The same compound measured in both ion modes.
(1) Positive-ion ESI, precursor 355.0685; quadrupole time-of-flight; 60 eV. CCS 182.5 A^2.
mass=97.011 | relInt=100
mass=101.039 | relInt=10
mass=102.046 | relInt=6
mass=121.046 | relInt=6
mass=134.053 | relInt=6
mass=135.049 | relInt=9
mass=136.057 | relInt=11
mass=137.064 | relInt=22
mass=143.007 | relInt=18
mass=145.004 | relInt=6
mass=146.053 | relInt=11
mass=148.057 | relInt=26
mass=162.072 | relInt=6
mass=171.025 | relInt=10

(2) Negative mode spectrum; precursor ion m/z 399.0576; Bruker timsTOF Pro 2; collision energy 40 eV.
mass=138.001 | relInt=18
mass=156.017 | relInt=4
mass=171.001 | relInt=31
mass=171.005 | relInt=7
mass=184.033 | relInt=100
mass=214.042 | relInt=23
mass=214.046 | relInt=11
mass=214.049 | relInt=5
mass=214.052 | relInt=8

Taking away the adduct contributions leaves 354.0612 from 355.0685 as [M+H]+, 354.0594 from 399.0576 as [M+HCOO]-.
Formula	C16H16ClFN2O2S
Fragments	from the [M+H]+ precursor, 162.072 C10H9FN+; 148.057 C9H7FN+; 146.053 C10H7F+; 136.057 C8H7FN+; 101.039 C8H5+
Smiles	O=C(NCc1ccsc1)N1CCOC(c2ccc(F)c(Cl)c2)C1
